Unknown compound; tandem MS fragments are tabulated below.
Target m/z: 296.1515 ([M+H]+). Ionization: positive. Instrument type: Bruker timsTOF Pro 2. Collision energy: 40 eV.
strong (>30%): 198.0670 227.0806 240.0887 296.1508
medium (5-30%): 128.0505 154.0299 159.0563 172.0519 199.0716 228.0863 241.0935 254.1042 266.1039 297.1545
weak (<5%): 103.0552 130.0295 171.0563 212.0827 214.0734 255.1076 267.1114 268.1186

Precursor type [M+H]+; M(neutral) = 296.1515 - 1.0073 = 295.1442 Da.
10 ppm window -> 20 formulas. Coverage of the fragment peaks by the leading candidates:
C16H17N5O +3.1 ppm, 85%
C8H21N7O3S +5.3 ppm, 81%
C15H21NO5 +7.6 ppm, 65%
The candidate C16H17N5O wins on explained fragment intensity; error +3.1 ppm, RDBE 11.
Breaking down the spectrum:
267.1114 C14H13N5O+, loss of C2H5
266.1039 C14H12N5O+, loss of C2H6
254.1042 C13H12N5O+, loss of C3H6
240.0887 C12H10N5O+, loss of C4H8
227.0806 C11H9N5O+, loss of C5H9
130.0295 C8H4NO+, loss of C8H14N4
Substructures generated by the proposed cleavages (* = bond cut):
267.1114 *c1nnc(-c2n[nH]c(=O)c3ccccc23)n1CC(*)(C)C
254.1042 *CCc1nnc(-c2n[nH]c(=O)c3ccccc23)n1C*
Final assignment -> 4-{6,6-dimethyl-5H,6H,7H,8H-[1,2,4]triazolo[4,3-a]pyridin-3-yl}-1,2-dihydrophthalazin-1-one, C16H17N5O, CC1(C)CCc2nnc(-c3n[nH]c(=O)c4ccccc34)n2C1
